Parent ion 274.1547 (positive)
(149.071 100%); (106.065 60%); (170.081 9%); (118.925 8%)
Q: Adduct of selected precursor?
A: [M+H]+
Q: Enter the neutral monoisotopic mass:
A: 273.1477
Q: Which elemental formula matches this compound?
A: C15H19N3O2
Q: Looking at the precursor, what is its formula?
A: C15H20N3O2+
Q: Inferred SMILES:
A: CCc1cccnc1NC(=O)c1cc(C(C)(C)C)on1
Q: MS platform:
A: Orbitrap ID-X
Q: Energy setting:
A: NCE 45%
